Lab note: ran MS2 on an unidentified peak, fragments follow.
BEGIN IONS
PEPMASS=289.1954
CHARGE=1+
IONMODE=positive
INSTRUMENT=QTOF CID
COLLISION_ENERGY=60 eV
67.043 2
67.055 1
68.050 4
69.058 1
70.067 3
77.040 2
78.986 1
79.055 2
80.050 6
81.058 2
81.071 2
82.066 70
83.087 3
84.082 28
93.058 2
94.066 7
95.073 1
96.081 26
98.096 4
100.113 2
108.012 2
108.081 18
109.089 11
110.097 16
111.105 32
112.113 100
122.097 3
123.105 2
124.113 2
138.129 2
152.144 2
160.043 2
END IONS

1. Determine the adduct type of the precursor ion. [M+H]+
2. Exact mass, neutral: 288.1871
3. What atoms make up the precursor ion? C14H29N2O2S+
4. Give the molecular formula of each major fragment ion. 112.113 C7H14N+, 111.105 C7H13N+, 110.097 C7H12N+, 109.089 C7H11N+, 108.081 C7H10N+, 96.081 C6H10N+, 84.082 C5H10N+, 82.066 C5H8N+
5. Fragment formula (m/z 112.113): C7H14N+
6. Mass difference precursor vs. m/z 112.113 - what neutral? C7H15NO2S
7. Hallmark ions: 84.082 = tetrahydropyridinium (piperidine type)
8. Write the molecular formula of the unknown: C14H28N2O2S
9. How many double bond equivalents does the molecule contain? 2
10. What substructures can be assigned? tertiary amine, sulfonamide, piperidine
11. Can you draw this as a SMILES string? C(CN1CCCCC1C)C1CCN(S(C)(=O)=O)CC1
